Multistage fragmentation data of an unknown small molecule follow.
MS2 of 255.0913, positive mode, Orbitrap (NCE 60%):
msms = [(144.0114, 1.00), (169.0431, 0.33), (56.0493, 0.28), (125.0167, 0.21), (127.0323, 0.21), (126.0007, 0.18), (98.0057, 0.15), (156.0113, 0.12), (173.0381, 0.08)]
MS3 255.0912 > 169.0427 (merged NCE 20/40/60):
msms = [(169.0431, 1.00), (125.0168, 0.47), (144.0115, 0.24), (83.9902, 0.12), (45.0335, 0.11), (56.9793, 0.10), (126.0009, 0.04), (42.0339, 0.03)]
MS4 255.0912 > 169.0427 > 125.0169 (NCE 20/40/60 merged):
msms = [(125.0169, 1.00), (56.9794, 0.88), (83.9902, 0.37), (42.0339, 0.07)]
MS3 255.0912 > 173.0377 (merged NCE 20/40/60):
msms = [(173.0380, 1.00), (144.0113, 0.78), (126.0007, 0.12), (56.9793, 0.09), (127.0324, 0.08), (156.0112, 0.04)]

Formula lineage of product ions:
C10H15N4O2S+ -(C3H6N2O)-> C7H9N2OS+ -(C2H4O)-> C5H5N2S+
Q: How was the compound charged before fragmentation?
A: [M+H]+
Q: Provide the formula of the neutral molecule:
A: C10H14N4O2S
Q: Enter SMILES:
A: C1C(=O)NCCN1C(=O)c1csc(CCN)n1
